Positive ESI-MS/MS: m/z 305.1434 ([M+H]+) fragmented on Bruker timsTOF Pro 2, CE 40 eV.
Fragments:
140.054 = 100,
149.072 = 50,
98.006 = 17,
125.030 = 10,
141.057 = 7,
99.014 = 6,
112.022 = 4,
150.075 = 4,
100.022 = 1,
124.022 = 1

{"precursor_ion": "C15H21N4OS+", "formula": "C15H20N4OS", "rdbe": "8", "smiles": "CCC(C)(NC(=O)c1cc(C2CC2)n(C)n1)c1nccs1", "name": "5-cyclopropyl-1-methyl-N-[2-(1,3-thiazol-2-yl)butan-2-yl]-1H-pyrazole-3-carboxamide"}
